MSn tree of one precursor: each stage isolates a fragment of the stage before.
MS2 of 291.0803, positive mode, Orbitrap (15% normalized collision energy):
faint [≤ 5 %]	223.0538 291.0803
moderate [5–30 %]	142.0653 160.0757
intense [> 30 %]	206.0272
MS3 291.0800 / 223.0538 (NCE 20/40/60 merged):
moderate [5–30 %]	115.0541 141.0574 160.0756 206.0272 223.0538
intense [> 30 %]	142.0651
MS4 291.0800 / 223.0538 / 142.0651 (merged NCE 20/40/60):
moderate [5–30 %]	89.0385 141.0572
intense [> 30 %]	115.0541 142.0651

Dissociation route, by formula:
C14H15N2O3S+, minus C4H4O gives C10H11N2O2S+, minus H3NO2S gives C10H8N+
What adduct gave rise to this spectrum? [M+H]+. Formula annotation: C14H14N2O3S. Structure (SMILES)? c12ncccc1cccc2CS(=O)(=O)NC(=O)C1CC1.
